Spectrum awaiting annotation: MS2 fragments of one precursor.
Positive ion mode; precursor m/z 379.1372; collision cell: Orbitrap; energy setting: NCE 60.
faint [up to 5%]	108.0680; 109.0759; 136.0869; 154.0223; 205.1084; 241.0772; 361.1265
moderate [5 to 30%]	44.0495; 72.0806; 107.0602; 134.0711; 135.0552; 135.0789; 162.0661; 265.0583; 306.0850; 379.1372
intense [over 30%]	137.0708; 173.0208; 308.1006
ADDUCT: [M+H]+
NEUTRAL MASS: 378.1304
PRECURSOR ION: C18H18F3N4O2+
FRAGMENTS: 308.1006 C15H13F3N3O+, 306.0850 C15H11F3N3O+, 173.0208 C8H4F3O+, 135.0789 C7H9N3+, 72.0806 C4H10N+
FORMULA: C18H17F3N4O2
SMILES: c1cc(C(F)(F)F)ccc1C(=O)Nc1ccc(N2CCN(CC)C2=O)nc1
